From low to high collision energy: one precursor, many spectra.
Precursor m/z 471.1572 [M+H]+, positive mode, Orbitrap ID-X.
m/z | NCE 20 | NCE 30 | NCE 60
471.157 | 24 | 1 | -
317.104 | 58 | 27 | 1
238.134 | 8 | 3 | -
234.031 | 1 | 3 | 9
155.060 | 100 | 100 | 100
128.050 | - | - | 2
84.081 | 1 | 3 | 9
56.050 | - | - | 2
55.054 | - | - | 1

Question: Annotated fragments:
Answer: 317.104 C13H16F3N4S+; 155.060 C10H7N2+
Question: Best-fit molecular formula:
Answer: C23H21F3N6S
Question: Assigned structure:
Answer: C(c1cc2c(NC3CCN(Cc4ccc5[nH]c(C#N)cc5c4)CC3)ncnc2s1)C(F)(F)F
